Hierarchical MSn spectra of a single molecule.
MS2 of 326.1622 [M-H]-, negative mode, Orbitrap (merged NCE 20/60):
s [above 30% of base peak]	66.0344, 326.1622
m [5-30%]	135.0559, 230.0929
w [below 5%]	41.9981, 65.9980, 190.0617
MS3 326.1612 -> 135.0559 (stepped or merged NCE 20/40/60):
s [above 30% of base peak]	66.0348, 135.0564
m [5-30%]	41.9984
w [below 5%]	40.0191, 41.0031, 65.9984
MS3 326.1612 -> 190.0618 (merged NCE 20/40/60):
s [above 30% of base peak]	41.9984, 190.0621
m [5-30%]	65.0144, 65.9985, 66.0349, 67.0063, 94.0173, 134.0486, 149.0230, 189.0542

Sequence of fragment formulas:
C17H20N5O2- -(C10H13N3O)-> C7H7N2O-
C17H20N5O2- -(C8H12N2)-> C9H8N3O2-
Question: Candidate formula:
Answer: C17H21N5O2
Question: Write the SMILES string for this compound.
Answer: Cn1cc(CC2CCN(C(=O)c3cc(=O)[nH]c(C4CC4)n3)C2)cn1
